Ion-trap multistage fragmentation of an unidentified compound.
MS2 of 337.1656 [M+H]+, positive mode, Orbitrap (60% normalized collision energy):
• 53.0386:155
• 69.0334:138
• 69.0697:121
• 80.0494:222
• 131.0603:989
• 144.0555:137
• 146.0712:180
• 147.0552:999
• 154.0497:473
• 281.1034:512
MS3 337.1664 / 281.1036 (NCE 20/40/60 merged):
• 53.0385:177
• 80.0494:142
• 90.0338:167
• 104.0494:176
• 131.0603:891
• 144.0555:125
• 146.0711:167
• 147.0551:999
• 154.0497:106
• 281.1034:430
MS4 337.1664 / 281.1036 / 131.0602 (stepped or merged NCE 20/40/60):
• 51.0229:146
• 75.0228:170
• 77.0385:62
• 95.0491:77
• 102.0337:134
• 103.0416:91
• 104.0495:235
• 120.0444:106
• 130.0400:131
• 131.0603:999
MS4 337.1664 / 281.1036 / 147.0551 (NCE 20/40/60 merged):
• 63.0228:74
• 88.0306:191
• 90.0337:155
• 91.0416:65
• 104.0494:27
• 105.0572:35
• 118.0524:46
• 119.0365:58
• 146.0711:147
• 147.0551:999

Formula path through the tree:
C19H21N4O2+, minus C4H8 gives C15H13N4O2+, minus C7H6N2O gives C8H7N2O+
{"formula": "C19H20N4O2", "smiles": "c1cc(N2CCCCC2)ccc1-c1noc(-c2cc(C3CC3)on2)n1"}
